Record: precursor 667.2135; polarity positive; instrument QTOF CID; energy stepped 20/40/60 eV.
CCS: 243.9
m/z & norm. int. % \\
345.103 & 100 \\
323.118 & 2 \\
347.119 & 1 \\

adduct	[2M+Na]+
neutral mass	322.1129
formula	C16H16F2N2O3
